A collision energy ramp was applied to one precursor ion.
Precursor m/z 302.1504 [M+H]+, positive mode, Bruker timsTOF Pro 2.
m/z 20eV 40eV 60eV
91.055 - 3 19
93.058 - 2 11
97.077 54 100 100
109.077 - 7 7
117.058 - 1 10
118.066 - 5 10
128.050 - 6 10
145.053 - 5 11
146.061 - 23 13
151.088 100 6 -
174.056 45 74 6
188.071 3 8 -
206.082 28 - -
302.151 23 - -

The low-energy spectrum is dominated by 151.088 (C8H11N2O+), the high-energy spectrum by 97.077 (C5H9N2+).
Question: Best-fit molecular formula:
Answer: C16H19N3O3
Question: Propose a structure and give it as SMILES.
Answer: COC(=O)c1cccc(NC(=O)CCn2nc(C)cc2C)c1
